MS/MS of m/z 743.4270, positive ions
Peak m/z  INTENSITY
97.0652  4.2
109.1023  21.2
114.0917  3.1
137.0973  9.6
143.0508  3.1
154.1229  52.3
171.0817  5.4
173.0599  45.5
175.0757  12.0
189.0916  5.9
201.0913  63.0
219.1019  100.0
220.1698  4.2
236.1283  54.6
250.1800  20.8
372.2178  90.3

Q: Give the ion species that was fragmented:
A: [2M+H]+
Q: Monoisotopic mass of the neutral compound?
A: 371.2097
Q: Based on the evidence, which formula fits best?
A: C22H29NO4
Q: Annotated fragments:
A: 372.2178 C22H30NO4+, 236.1283 C13H18NO3+, 219.1019 C13H15O3+, 201.0913 C13H13O2+, 154.1229 C9H16NO+
Q: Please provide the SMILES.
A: O=C(CC1CC2CCC1C2)NCC1(c2ccc3c(c2)OCO3)CCOCC1
Q: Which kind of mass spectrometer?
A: Bruker timsTOF Pro 2
Q: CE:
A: 60 eV
Q: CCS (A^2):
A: 282.0
